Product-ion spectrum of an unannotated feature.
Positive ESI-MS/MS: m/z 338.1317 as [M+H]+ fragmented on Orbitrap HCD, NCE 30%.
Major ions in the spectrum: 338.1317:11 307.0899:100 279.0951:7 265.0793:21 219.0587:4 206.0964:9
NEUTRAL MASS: 337.1249
PRECURSOR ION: C19H20N3OS+
FRAGMENTS: 307.0899 C18H15N2OS+; 279.0951 C17H15N2S+; 265.0793 C16H13N2S+
NEUTRAL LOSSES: CH5N (methylamine) to 307.0899
FORMULA: C19H19N3OS
RDBE: 12
GROUPS: amide, thioether, benzene ring, imidazole
SMILES: c1ccc(-n2c(-c3ccccc3)cnc2SCC(=O)NC)c(C)c1
